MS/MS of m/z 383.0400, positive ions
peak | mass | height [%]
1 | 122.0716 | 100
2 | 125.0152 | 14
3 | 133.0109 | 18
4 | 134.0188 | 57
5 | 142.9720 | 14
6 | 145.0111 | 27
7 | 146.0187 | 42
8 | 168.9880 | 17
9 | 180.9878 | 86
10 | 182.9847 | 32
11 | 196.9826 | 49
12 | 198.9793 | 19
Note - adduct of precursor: [M+H]+. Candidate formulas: C15H15ClN4O2S2 (+0.6 ppm), C15H14F4O3S2 (+1.8 ppm), C12H25Cl2O3PS2 (-8.5 ppm); 211 CHNOPSFCl formulas within 10 ppm. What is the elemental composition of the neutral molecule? C15H15ClN4O2S2. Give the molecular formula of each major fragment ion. 180.9878 C9H6ClS+, 146.0187 C9H6S+, 145.0111 C9H5S+, 133.0109 C8H5S+, 122.0716 C6H8N3+. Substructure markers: 125.0152 = chlorobenzyl. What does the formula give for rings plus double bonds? 10. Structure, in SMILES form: Cc1sc2ccc(Cl)cc2c1S(=O)(=O)NC1CCCn2ncnc21. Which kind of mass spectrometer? Bruker timsTOF Pro 2. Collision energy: 60 eV. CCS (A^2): 182.6.
